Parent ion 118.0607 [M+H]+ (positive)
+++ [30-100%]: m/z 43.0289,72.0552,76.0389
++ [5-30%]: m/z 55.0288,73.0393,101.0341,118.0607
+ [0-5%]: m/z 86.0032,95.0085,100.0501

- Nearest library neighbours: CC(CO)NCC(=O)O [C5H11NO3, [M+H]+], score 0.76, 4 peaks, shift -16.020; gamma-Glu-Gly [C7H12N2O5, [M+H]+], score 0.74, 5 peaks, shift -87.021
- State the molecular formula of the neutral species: C3H7N3O2
- So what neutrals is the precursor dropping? H3N (ammonia) to 101.0341, CH2O2 (formic acid (or H2O + CO)) to 72.0552, C2H5NO2 (glycine) to 43.0289
- How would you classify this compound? Carboxylic acids and derivatives
- Predicted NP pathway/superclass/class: Amino acids and Peptides > Small peptides
- Please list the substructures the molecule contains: carboxylic acid, guanidine
- Predicted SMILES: NC(N)=NCC(=O)O
- Molecule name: glycocyamine
- Biological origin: Homo sapiens
- MS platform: Orbitrap ID-X
- Energy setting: 30% (normalized)
